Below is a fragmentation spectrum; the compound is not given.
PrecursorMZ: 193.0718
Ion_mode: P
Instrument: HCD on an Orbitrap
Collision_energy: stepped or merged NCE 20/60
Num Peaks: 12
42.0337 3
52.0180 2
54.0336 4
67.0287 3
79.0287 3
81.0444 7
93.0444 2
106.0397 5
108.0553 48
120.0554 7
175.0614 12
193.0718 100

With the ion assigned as [M+H]+, the free molecule has mass 193.0718 - 1.0073 = 192.0645.
2 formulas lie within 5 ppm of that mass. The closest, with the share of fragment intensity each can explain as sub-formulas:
C8H8N4O2 -1.1 ppm, 100%
C8H16OS2 +1.4 ppm, 0%
The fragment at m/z 81.0444 argues against C8H16OS2, since only C8H8N4O2 gives a fit, namely C4H5N2+.
With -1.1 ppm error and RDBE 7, C8H8N4O2 fits the fragments better than the alternatives.
Can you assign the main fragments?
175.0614 C8H7N4O+, loss of water (H2O)
81.0444 C4H5N2+, loss of C4H4N2O2
79.0287 C4H3N2+, loss of C4H6N2O2
Fragment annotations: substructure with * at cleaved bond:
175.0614 *C(=O)c1cn(-c2ccn(C)n2)cn1
81.0444 *c1ccn(C)n1
79.0287 *c1ccn(C)n1
Record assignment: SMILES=c1c(C(=O)O)ncn1-c1ccn(C)n1; formula=C8H8N4O2
